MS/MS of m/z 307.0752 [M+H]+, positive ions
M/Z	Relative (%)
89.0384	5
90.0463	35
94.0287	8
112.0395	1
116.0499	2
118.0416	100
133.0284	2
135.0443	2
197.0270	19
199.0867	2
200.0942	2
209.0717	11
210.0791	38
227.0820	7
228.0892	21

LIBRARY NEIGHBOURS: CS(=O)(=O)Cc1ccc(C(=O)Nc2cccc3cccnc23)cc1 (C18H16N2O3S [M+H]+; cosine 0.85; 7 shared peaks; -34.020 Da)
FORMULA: C14H14N2O4S
FRAGMENTS: 228.0892 C13H12N2O2+; 227.0820 C13H11N2O2+; 210.0791 C13H10N2O+; 209.0717 C13H9N2O+; 197.0270 C9H9O3S+; 118.0416 C8H6O+; 94.0287 C5H4NO+; 90.0463 C7H6+
GROUPS: amide, sulfone, benzene ring, pyridine
SMILES: CS(=O)(=O)Cc1cccc(C(=O)Nc2ncccc2O)c1
INSTRUMENT: Bruker timsTOF Pro 2
COLLISION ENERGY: 40 eV
CCS: 169.9
